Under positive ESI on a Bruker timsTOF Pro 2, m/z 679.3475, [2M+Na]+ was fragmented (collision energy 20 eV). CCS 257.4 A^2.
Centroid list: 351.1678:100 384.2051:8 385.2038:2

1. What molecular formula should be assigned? C19H24N2O3
